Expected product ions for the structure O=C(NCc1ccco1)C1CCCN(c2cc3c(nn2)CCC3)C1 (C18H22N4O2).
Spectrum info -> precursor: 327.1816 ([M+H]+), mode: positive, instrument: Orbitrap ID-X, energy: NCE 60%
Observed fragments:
- [53.0384, 19] <C4H5+>
- [67.0539, 20] <C5H7+>
- [81.0332, 98] <C5H5O+>
- [94.0648, 24] <C6H8N+>
- [137.0706, 99] <C7H9N2O+>
- [174.1025, 9] <C10H12N3+>
- [202.1339, 31] <C12H16N3+>
- [230.1291, 100] <C13H16N3O+>
